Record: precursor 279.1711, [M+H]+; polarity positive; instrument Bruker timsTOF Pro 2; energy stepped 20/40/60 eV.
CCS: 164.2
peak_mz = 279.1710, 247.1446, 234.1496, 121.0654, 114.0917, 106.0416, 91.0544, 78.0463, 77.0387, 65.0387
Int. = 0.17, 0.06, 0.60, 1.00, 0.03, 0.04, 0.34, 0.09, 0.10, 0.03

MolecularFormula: C15H22N2O3. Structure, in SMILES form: COCC1(C(N)=O)CCCN1Cc1cccc(OC)c1.
